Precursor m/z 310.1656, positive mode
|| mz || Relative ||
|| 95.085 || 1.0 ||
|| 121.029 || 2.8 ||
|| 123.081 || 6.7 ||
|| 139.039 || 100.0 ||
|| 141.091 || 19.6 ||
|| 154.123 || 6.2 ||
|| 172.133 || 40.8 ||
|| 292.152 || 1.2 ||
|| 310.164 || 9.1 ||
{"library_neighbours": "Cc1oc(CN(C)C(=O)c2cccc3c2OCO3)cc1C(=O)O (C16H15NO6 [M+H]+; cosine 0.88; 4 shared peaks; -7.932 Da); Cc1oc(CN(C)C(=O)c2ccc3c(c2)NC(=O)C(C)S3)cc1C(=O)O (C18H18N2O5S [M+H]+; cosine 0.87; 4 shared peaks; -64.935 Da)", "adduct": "[M+H]+", "formula": "C16H23NO5", "rdbe": "6", "smiles": "Cc1oc(CN(C)C(=O)CCC2CCC(C)O2)cc1C(=O)O", "instrument": "Bruker timsTOF Pro 2", "collision_energy": "20 eV", "ccs": "176.9"}
